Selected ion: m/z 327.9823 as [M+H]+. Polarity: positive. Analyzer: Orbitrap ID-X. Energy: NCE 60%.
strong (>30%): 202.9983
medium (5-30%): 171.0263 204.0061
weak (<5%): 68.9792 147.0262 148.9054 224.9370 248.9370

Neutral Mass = 326.9751
Precursor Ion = C13H15BrNS2+
Fragments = 204.0061 C11H8S2+, 202.9983 C11H7S2+
Formula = C13H14BrNS2
Rdbe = 7
Groups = tertiary amine, benzene ring, thiophene, aryl bromide
Name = N-{2-[(5-bromo-2-thienyl)sulfanyl]benzyl}-N,N-dimethylamine
Smiles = CN(C)Cc1ccccc1Sc1ccc(Br)s1
